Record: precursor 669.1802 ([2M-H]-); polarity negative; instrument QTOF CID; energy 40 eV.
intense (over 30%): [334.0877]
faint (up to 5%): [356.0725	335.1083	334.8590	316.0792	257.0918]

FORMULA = C15H17N3O4S
